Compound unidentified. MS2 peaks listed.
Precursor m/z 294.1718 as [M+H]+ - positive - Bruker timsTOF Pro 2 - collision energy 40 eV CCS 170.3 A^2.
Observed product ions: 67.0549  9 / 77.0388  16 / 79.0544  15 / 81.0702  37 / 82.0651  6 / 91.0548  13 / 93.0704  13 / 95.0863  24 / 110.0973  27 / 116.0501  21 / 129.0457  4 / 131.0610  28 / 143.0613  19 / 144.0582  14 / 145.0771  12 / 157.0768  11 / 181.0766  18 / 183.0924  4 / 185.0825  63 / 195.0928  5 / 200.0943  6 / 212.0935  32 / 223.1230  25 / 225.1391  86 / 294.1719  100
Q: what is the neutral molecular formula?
C17H19N5
Structure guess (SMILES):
Cc1nnc2c3ccccc3c(N3CC4CCCC4C3)nn12
Identify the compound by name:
6-[(3aR,6aS)-octahydrocyclopenta[c]pyrrol-2-yl]-3-methyl-[1,2,4]triazolo[3,4-a]phthalazine
